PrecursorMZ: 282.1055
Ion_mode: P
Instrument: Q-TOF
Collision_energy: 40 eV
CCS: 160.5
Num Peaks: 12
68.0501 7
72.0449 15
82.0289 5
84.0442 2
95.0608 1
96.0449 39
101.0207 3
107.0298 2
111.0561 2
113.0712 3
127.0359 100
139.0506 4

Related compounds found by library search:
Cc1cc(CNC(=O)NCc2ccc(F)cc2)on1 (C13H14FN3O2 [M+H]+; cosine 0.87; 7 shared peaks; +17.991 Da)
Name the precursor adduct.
[M+H]+
Neutral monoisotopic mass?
281.0976
Possible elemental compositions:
C13H13F2N3O2 (+2.3 ppm), C11H18F2NO3P (-3.6 ppm), C8H14ClF2N7 (+5.3 ppm), C13H16FN3OS (-5.6 ppm); 22 CHNOPSFCl formulas within 10 ppm
Which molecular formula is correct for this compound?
C13H13F2N3O2
Peak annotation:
127.0359 C7H5F2+, 96.0449 C5H6NO+, 72.0449 C3H6NO+
Degree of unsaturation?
8
Output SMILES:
Cc1cc(CNC(=O)NCc2cc(F)ccc2F)on1
What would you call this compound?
1-[(2,5-difluorophenyl)methyl]-3-[(3-methyl-1,2-oxazol-5-yl)methyl]urea
